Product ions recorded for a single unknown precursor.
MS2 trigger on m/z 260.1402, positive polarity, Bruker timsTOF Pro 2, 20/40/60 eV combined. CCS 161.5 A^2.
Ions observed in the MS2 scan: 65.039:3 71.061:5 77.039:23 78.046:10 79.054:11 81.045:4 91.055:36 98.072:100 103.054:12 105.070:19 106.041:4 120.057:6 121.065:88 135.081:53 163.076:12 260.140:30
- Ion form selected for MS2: [M+H]+
- Monoisotopic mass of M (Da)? 259.1321
- Elemental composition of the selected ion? C14H18N3O2+
- Key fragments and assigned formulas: 163.076 C10H11O2+; 135.081 C9H11O+; 121.065 C8H9O+; 105.070 C8H9+; 103.054 C8H7+; 98.072 C4H8N3+; 91.055 C7H7+; 77.039 C6H5+
- Give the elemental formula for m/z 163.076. C10H11O2+
- Anyone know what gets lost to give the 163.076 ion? C4H7N3
- Anything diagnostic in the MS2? 91.055 = benzyl/tropylium; 77.039 = phenyl
- Proposed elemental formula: C14H17N3O2
- IHD? 8
- Contained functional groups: amide, methoxy, benzene ring, pyrazole
- Which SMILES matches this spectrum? COc1cccc(CCC(=O)Nc2cnn(C)c2)c1
